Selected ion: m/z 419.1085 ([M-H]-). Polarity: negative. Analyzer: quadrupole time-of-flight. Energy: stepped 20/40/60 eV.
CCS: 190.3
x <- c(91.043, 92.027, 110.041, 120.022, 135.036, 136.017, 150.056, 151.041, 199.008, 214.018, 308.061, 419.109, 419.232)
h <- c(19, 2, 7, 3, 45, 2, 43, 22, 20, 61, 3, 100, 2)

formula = C20H21FN2O5S
fragments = 214.018 C8H8NO4S-; 110.041 C6H5FN-; 91.043 C6H5N-
smiles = c1cc(S(=O)(=O)N2CCC(C(=O)Nc3ccc(F)cc3)CC2)ccc1C(=O)OC
name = methyl 4-({4-[(4-fluorophenyl)carbamoyl]piperidin-1-yl}sulfonyl)benzoate
